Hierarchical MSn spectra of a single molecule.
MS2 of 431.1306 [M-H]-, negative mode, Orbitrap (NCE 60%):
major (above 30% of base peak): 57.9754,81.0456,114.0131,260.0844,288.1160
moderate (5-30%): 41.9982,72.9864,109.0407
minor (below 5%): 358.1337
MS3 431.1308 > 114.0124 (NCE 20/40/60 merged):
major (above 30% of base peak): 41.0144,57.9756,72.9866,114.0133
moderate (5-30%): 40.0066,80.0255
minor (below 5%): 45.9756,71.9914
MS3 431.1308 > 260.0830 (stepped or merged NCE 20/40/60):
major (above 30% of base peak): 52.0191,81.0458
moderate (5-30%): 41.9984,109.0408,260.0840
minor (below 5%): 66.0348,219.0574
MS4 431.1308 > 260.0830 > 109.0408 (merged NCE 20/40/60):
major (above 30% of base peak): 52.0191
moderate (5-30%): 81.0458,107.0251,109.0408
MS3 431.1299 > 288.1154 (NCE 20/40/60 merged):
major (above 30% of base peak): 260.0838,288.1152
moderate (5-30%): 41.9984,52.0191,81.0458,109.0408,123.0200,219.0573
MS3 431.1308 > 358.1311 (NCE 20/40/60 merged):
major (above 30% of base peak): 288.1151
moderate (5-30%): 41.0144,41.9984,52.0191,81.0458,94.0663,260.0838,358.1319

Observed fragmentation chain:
C19H20FN6O3S- -(C16H16FN3O3)-> C3H4N3S-
C19H20FN6O3S- -(C3H10FN3O2S)-> C16H10N3O- -(C11H5N)-> C5H5N2O-
C19H20FN6O3S- -(C4H5N3OS)-> C15H15FN3O2-
Formula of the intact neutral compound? C19H21FN6O3S
Q: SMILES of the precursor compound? Cc1nnc(NC(=O)CN2CCC3(CC2)NC(=O)N(Cc2ccc(F)cc2)C3=O)s1
